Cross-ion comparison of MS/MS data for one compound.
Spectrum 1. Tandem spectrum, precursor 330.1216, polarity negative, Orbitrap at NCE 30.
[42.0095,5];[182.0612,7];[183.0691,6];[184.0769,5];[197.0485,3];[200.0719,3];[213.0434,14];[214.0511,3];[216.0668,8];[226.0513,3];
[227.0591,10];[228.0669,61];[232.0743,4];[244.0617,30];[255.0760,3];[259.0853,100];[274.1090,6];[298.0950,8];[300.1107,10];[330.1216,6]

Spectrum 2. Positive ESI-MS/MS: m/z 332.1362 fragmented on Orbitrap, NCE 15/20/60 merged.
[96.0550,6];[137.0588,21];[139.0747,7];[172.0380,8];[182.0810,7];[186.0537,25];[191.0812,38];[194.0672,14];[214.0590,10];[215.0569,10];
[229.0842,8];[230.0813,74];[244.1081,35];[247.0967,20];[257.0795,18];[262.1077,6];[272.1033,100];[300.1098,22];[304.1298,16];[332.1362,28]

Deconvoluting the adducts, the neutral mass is 331.1289 from 330.1216 as [M-H]-, 331.1289 from 332.1362 as [M+H]+.
Determine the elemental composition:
C15H17N5O4
Top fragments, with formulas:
from the [M+H]+ precursor, 300.1098 C14H14N5O3+, 247.0967 C14H15O4+, 230.0813 C13H12NO3+, 194.0672 C7H8N5O2+, 186.0537 C9H6N4O+
Compound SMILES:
COC(=O)C1=C(C)Nc2nnnn2C1c1ccc(OC)cc1OC
